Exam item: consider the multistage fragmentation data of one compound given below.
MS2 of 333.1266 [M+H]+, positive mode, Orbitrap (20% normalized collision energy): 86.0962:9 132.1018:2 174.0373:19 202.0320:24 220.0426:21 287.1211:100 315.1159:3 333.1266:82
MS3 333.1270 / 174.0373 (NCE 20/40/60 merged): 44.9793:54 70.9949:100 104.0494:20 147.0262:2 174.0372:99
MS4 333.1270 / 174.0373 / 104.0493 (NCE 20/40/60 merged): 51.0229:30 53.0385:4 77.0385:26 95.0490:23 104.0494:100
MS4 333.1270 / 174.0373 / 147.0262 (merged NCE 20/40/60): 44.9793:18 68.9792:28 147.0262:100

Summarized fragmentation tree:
C17H21N2O3S+, minus C7H13NO3 gives C10H8NS+, minus C3H2S gives C7H6N+
C17H21N2O3S+, minus C7H13NO3 gives C10H8NS+, minus CHN gives C9H7S+
{"formula": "C17H20N2O3S", "smiles": "CC(C)CC(NC(=O)Cc1csc(-c2ccccc2)n1)C(=O)O"}
